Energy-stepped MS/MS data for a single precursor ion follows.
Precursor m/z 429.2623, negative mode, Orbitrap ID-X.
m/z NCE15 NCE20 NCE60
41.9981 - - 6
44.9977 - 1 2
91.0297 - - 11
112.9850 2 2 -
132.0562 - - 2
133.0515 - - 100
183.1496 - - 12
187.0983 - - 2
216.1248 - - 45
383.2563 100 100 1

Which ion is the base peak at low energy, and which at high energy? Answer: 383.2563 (C21H31N6O-) and 133.0515 (C6H5N4-), respectively.
ADDUCT	[M+HCOO]-
FRAGMENTS	383.2563 C21H31N6O-, 216.1248 C11H14N5-, 183.1496 C10H19N2O-, 133.0515 C6H5N4-
FORMULA	C21H32N6O
NAME	N-[2-cyclopropyl-2-({pyrrolo[2,1-f][1,2,4]triazin-4-yl}amino)ethyl]-1-(2-methylpropyl)piperidine-3-carboxamide
SMILES	CC(C)CN1CCCC(C(=O)NCC(Nc2ncnn3cccc23)C2CC2)C1
